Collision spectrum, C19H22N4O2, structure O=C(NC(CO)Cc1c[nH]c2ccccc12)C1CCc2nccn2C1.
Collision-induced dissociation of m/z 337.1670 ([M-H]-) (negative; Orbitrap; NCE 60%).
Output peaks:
41.9983 <1.00>
82.0410 <0.41>
121.0773 <0.68>
146.0727 <0.27>
154.0665 <0.23>
164.0832 <0.18>
